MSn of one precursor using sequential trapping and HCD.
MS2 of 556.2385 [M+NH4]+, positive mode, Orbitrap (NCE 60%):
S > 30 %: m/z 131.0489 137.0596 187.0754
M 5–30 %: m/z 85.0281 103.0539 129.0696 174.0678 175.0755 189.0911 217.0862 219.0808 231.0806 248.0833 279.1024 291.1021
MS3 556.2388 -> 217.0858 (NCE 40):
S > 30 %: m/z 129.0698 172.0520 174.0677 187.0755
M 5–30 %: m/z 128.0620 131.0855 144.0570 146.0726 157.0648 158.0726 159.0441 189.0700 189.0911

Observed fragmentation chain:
C26H38NO12+ -(C13H25NO9)-> C13H13O3+
Candidate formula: C26H34O12. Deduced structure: COc1cc(CC2(O)COC(c3ccc(OC4OC(CO)C(O)C(O)C4O)c(OC)c3)C2CO)ccc1O. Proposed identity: Olivil 4'-O-beta-D-glucopyranoside. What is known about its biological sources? Eucommia ulmoides, Cerbera manghas.
